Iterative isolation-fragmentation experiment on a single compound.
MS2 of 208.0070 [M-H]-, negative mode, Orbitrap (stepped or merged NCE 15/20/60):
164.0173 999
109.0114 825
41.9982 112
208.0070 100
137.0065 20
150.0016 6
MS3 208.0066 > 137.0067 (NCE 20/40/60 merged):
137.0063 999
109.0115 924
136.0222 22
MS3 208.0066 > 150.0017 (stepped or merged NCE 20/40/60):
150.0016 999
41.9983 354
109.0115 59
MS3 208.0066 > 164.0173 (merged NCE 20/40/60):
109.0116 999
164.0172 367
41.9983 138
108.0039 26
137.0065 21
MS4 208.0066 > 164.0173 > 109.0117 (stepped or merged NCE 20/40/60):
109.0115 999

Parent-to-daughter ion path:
C9H6NO3S- -(C2H2O2)-> C7H4NOS-
C9H6NO3S- -(CO2)-> C8H6NOS- -(C2HNO)-> C6H5S-
What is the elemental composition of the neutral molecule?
C9H7NO3S
Identify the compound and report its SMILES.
O=C(O)Cn1sc2ccccc2c1=O
